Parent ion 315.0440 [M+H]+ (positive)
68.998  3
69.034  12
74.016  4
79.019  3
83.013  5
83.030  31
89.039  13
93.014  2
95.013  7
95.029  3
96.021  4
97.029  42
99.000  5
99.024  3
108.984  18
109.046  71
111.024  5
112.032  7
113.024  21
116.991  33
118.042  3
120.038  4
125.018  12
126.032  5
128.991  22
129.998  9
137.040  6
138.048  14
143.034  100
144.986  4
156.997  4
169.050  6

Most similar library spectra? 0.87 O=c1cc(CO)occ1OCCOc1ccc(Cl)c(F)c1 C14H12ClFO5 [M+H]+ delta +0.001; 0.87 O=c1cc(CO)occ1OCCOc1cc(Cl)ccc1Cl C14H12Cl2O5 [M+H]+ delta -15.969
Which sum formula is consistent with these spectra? C14H12ClFO5
Formula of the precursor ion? C14H13ClFO5+
Telltale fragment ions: 109.046 = fluorobenzyl
Contained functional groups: alcohol, benzene ring, aryl fluoride, aryl chloride
Compound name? 5-[2-(2-chloro-4-fluorophenoxy)ethoxy]-2-(hydroxymethyl)-4H-pyran-4-one
Report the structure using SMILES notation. O=c1cc(CO)occ1OCCOc1ccc(F)cc1Cl
Instrument: Bruker timsTOF Pro 2
Which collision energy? 60 eV
CCS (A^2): 166.9
